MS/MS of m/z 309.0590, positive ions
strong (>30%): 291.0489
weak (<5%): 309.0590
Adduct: [M+H]+
Neutral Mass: 308.0524
Formula: C14H17BrN2O
Fragments: 291.0489 C14H16BrN2+
Groups: alcohol, tertiary amine, benzene ring, indole, pyrrolidine, aryl bromide
Smiles: CN1CCCC1C(O)c1c[nH]c2ccc(Br)cc12
Instrument: Orbitrap ID-X
Collision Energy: 20% (normalized)
